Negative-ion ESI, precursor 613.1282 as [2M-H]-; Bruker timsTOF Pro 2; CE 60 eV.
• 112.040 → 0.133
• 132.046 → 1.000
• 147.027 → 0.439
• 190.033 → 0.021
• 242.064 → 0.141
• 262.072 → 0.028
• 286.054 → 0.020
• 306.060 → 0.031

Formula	C15H14FNO3S
Fragments	306.060 C15H13FNO3S-; 242.064 C14H12NOS-; 147.027 C9H7S-; 112.040 C5H6NO2-
Rdbe	9
Smiles	O=C(O)C1(F)CCN(C(=O)Cc2csc3ccccc23)C1
